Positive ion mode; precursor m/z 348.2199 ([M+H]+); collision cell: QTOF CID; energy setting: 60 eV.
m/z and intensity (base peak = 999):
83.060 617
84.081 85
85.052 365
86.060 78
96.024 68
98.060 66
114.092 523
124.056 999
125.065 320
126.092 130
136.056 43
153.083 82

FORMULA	C18H26FN5O
SMILES	CCN1CCOC(CNC(C)c2cncc(F)c2)C1c1cncn1C
